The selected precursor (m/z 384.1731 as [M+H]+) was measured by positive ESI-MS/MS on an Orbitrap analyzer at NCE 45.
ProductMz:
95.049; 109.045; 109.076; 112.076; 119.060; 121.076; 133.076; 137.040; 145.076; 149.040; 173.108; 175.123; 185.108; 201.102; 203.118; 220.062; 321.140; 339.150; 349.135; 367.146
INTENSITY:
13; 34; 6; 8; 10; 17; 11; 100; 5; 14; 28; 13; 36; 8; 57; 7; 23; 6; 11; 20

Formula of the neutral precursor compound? C21H22FN3O3. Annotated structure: NC(=O)C1CCN(c2ccccc2NC(=O)C2Cc3cc(F)ccc3O2)CC1.
